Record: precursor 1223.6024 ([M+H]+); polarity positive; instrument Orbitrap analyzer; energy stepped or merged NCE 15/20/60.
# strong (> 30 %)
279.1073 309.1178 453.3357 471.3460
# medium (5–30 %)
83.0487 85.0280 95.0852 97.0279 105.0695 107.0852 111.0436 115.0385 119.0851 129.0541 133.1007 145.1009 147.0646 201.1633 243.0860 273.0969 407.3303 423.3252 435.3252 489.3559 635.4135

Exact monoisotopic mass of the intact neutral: 1222.5982
Neutral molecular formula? C58H94O27
Major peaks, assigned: 635.4135 C36H59O9+; 309.1178 C12H21O9+; 279.1073 C11H19O8+; 273.0969 C12H17O7+; 147.0646 C6H11O4+; 129.0541 C6H9O3+; 97.0279 C5H5O2+; 85.0280 C4H5O2+
rdbe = 12
Which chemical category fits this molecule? Lipids and lipid-like molecules > Prenol lipids
Metabolite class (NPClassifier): Terpenoids; Triterpenoids; Oleanane triterpenoids
Exam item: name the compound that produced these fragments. Polygalasaponin V
Suggested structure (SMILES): C12CCC3(C)C(CC=C4C5CC(C)(C)CCC5(C(=O)OC5OC(CO)C(O)C(O)C5OC5OC(C)C(OC6OCC(O)C(O)C6O)C(OC6OCC(O)(CO)C6O)C5O)CCC43C)C1(C)CC(O)C(OC1OC(CO)C(O)C(O)C1O)C2(C)CO
